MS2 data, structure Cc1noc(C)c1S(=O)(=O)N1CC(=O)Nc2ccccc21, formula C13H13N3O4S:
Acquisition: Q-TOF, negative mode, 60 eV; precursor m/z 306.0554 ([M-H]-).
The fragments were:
MZ	height [%]
96.046	100
65.999	74
145.040	25
117.045	19
117.051	18
145.047	7
145.044	6
79.956	2
CCS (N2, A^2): 156.8
